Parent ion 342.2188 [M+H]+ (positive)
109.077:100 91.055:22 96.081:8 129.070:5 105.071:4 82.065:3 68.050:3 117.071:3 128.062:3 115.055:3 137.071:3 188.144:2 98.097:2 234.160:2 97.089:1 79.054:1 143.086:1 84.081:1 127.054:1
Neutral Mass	341.2103
Formula	C20H27N3O2
Precursor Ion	C20H28N3O2+
Rdbe	9
Groups	amide; alcohol; benzene ring; piperidine; pyrazole
Smiles	Cc1n[nH]c(C)c1CC(=O)N1CCCC(CO)(Cc2ccccc2)C1
Name	1-[3-benzyl-3-(hydroxymethyl)piperidin-1-yl]-2-(3,5-dimethyl-1H-pyrazol-4-yl)ethan-1-one
Instrument	Bruker timsTOF Pro 2
Collision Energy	60 eV
Ccs	189.1
